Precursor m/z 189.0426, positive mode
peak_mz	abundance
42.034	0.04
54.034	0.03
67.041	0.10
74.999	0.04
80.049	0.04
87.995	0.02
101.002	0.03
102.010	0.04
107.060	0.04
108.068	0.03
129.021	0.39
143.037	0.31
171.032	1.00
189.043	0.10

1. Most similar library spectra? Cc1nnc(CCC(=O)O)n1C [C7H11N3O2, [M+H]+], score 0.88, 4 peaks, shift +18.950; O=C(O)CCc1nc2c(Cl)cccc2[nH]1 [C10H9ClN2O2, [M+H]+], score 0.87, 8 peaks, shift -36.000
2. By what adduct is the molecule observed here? [M+H]+
3. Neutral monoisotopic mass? 188.0353
4. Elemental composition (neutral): C7H9ClN2O2
5. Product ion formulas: 171.032 C7H8ClN2O+, 143.037 C6H8ClN2+, 129.021 C5H6ClN2+
6. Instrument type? Orbitrap ID-X
7. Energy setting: merged NCE 15/20/60
